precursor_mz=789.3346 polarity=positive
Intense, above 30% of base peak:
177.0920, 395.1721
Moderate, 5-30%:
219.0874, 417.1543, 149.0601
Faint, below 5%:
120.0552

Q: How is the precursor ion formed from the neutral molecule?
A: [2M+H]+
Q: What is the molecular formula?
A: C21H22N4O4
Q: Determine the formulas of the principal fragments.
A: 219.0874 C10H11N4O2+; 177.0920 C11H13O2+; 149.0601 C9H9O2+
Q: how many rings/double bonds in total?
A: 13
Q: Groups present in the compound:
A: amide; benzene ring; pyridine
Q: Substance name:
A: N-[1-(2,3-dihydro-1,4-benzodioxin-6-yl)propyl]-3-[3-(pyridin-2-yl)-1,2,4-oxadiazol-5-yl]propanamide
Q: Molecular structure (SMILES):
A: CCC(NC(=O)CCc1nc(-c2ccccn2)no1)c1ccc2c(c1)OCCO2
Q: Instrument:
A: Bruker timsTOF Pro 2
Q: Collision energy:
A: 20/40/60 eV combined
Q: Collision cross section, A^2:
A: 263.9
